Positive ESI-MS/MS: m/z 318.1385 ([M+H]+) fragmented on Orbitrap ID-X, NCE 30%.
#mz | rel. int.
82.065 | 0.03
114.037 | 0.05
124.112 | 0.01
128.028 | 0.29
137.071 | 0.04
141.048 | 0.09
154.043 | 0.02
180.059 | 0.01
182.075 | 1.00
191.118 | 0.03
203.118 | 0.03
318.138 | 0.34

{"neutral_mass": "317.1310", "candidate_formulas": "C15H25ClNO2P (+0.3 ppm), C15H19N5OS (+0.6 ppm), C10H22F2N3O4P (-1.2 ppm), C13H26Cl2FNO2 (-3.9 ppm), C12H17F2N5O3 (+4.0 ppm); 21 CHNOPSFCl formulas within 5 ppm", "formula": "C15H19N5OS", "smiles": "c1(C)nsc(N2CCC(COc3ccc(C4CC4)nn3)C2)n1"}
